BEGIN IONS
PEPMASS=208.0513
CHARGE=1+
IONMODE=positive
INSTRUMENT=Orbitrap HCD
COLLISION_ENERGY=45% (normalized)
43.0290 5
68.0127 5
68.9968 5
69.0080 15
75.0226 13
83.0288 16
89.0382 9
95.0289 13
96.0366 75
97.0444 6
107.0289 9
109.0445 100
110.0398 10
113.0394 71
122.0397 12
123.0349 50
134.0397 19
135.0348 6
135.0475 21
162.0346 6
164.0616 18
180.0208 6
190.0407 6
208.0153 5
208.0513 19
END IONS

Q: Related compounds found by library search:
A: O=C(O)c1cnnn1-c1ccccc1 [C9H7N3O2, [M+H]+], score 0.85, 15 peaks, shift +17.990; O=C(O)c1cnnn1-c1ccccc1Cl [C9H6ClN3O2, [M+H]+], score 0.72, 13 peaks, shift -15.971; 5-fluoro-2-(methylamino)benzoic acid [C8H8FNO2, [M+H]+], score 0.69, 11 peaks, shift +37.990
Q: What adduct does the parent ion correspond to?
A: [M+H]+
Q: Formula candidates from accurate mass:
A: C9H6FN3O2 (-1.8 ppm), C12H5N3O (+3.7 ppm), C10H10NO2P (-4.3 ppm)
Q: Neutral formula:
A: C9H6FN3O2
Q: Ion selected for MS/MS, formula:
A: C9H7FN3O2+
Q: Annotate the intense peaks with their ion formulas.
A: 190.0407 C9H5FN3O+; 164.0616 C8H7FN3+; 109.0445 C7H6F+; 97.0444 C6H6F+; 96.0366 C6H5F+; 95.0289 C6H4F+; 75.0226 C6H3+
Q: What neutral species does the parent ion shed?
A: H2O (water) to 190.0407; CO2 (carbon dioxide) to 164.0616
Q: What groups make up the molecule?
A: carboxylic acid, benzene ring, aryl fluoride
Q: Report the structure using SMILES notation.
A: O=C(O)c1cnnn1-c1cccc(F)c1
